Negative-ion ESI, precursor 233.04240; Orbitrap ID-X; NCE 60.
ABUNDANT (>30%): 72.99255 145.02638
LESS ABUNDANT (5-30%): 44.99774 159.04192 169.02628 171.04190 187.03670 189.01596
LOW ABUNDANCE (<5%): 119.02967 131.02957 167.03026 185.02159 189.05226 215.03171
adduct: [M-H]-
candidate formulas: C8H14N2O2S2 (0.0 ppm), C8H6N6O3 (-2.0 ppm), C8H11F5S (-2.1 ppm), C7H14Cl2F2N2 (-2.3 ppm), C10H9F3O3 (-3.0 ppm); 11 CHNOPSFCl formulas within 5 ppm
formula: C10H9F3O3
precursor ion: C10H8F3O3-
fragments: 187.03670 C9H6F3O-; 171.04190 C9H6F3-; 169.02628 C9H4F3-; 159.04192 C8H6F3-; 145.02638 C7H4F3-; 72.99255 C2HO3-; 44.99774 CHO2-
rdbe: 5
smiles: O=C(O)C(O)Cc1cccc(C(F)(F)F)c1
